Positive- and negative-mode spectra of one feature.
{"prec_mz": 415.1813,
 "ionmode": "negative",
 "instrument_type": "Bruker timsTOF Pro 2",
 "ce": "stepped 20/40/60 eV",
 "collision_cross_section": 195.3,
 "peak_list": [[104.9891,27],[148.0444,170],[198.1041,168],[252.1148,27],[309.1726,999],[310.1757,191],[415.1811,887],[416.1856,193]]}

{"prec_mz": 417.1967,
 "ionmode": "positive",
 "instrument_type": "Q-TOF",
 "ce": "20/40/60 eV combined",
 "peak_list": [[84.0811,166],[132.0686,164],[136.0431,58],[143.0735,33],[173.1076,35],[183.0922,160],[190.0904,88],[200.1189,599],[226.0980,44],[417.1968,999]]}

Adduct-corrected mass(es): 416.1886 from 415.1813 as [M-H]-, 416.1894 from 417.1967 as [M+H]+.
formula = C21H28N4O3S
fragments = from the [M-H]- precursor, 309.1726 C18H21N4O-; 198.1041 C12H12N3-; 148.0444 C5H10NO2S-
smiles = CCCS(=O)(=O)N1CCCC(C(=O)Nc2c3c(nn2-c2ccccc2)CCC3)C1
